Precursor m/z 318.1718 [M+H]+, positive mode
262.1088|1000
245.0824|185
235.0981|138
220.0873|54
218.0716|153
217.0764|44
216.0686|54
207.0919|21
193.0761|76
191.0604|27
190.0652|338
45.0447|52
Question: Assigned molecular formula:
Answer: C19H19N5
Question: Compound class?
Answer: Naphthalenes
Question: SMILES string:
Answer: CC(C)(C)n1nc(-c2cccc3ccccc23)c2c(N)ncnc21
Question: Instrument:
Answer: Orbitrap ID-X
Question: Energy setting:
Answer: NCE 60
